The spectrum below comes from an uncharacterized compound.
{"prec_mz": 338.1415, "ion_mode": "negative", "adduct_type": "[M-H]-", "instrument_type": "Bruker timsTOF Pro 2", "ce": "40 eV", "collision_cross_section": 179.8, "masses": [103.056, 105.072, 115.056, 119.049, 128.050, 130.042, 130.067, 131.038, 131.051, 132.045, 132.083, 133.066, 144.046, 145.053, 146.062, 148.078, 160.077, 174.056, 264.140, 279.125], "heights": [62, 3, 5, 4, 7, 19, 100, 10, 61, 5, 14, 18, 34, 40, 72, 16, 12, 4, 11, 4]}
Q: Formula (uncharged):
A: C20H21NO4
Q: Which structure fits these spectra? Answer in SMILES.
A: COc1ccc2c(c1)CN(C(=O)CCc1ccc(C(=O)O)cc1)CC2
